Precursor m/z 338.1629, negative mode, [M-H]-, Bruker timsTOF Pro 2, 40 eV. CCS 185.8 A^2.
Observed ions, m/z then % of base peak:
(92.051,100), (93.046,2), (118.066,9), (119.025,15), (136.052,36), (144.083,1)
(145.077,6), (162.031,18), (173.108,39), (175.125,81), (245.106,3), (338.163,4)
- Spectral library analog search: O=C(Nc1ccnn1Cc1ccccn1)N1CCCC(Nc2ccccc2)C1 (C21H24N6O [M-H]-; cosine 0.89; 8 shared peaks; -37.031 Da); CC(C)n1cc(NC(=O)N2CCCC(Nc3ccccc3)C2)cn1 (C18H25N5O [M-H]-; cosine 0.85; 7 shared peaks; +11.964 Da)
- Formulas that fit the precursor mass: C18H21N5O2 (+1.9 ppm), C14H26FNO7 (+2.5 ppm), C13H22ClN9 (+4.4 ppm), C11H26N5O5P (+8.9 ppm), C23H21N3 (-9.9 ppm); 34 CHNOPSFCl formulas within 10 ppm
- Proposed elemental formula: C18H21N5O2
- Can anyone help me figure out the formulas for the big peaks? 175.125 C11H15N2-, 173.108 C11H13N2-, 162.031 C7H4N3O2-, 136.052 C6H6N3O-, 92.051 C6H6N-
- Annotated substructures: amide; aniline nitrogen; urea; benzene ring; pyridine; piperidine
- Tentative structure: C1CC(Nc2ccccc2)CN(C(=O)Nc2ccc(C(N)=O)nc2)C1
- What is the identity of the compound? 5-{[3-(phenylamino)piperidine-1-carbonyl]amino}pyridine-2-carboxamide
